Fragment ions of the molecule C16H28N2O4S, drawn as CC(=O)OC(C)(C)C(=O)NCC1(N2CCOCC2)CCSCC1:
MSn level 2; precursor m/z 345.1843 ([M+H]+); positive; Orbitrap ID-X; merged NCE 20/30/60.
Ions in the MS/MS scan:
- DOMINANT [over 30%]: 88.0755; 113.0418; 198.0947; 258.1158; 345.1839
- INTERMEDIATE [5 to 30%]: 43.0178; 59.0490; 69.0333; 79.0540; 129.0545; 130.0684; 170.0998; 216.1054
- MINOR [up to 5%]: 70.0649; 85.0105
